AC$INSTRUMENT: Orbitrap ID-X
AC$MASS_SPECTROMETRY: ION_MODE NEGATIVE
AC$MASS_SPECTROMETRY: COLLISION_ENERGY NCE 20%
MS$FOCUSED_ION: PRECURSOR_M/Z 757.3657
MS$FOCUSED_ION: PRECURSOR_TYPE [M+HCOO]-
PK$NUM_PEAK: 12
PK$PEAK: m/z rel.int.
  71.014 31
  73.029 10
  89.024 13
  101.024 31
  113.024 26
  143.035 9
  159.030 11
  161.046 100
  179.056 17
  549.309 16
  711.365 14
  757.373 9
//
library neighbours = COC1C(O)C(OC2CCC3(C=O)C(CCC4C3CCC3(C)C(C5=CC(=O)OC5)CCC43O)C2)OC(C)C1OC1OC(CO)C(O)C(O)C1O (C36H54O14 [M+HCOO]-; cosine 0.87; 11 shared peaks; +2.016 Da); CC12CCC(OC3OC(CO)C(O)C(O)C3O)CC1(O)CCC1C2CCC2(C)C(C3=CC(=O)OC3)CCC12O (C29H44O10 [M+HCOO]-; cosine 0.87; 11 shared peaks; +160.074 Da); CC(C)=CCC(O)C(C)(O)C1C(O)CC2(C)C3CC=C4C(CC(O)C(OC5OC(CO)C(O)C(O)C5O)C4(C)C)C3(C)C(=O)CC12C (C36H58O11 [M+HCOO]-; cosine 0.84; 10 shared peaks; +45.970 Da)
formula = C36H56O14
precursor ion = C37H57O16-
fragments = 549.309 C30H45O9-; 179.056 C6H11O6-; 161.046 C6H9O5-; 159.030 C6H7O5-; 113.024 C5H5O3-; 101.024 C4H5O3-; 89.024 C3H5O3-; 71.014 C3H3O2-
class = Steroid lactones
smiles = COC1C(O)C(C)OC(OC2C(CO)OC(OC3CC(O)C4(C)C(CCC5C4CCC4(C)C(C6=CC(=O)OC6)CCC54O)C3)C(O)C2O)C1O
